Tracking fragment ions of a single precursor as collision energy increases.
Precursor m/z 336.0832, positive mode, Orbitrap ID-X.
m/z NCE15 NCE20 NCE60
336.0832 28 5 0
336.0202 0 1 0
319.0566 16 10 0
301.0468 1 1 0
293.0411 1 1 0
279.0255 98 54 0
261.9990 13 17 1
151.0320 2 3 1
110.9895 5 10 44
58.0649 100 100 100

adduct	[M+H]+
fragments	319.0566 C15H15N2O2S2+, 279.0255 C12H11N2O2S2+, 261.9990 C12H8NO2S2+, 110.9895 C5H3OS+, 58.0649 C3H8N+
formula	C15H17N3O2S2
smiles	CCN1CCc2c(sc(NC(=O)c3cccs3)c2C(N)=O)C1
